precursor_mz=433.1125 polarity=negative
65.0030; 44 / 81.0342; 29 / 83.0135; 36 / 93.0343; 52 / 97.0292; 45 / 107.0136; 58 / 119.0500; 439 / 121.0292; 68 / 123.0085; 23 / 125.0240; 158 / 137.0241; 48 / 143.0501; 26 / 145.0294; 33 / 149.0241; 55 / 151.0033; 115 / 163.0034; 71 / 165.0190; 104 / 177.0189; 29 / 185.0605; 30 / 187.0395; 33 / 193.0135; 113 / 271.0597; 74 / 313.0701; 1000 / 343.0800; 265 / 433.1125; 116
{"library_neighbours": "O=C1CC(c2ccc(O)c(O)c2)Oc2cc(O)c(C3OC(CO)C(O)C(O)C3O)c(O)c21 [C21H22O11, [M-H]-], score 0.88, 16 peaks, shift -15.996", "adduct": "[M-H]-", "formula": "C21H22O10", "class": "Flavonoids / Flavonoid glycosides", "name": "Naringenin-6-C-glucoside", "smiles": "O=C1CC(c2ccc(O)cc2)Oc2cc(O)c(C3OC(CO)C(O)C(O)C3O)c(O)c21", "instrument": "Orbitrap ID-X", "collision_energy": "NCE 20/30/60 merged"}
